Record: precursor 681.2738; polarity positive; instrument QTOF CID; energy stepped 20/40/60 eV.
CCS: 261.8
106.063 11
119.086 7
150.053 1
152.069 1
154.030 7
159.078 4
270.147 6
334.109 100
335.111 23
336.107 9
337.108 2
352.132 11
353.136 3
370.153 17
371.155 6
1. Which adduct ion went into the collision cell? [2M+Na]+
2. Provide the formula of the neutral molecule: C19H20FNO3
3. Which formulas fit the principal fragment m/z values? 352.132 C19H20FNNaO3+; 159.078 C9H12NaO+; 119.086 C9H11+; 106.063 C5H9NNa+
4. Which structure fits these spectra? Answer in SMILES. COc1ccc(CC(=O)N2CCCc3ccc(F)cc32)cc1OC
5. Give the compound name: 2-(3,4-dimethoxyphenyl)-1-(7-fluoro-1,2,3,4-tetrahydroquinolin-1-yl)ethan-1-one
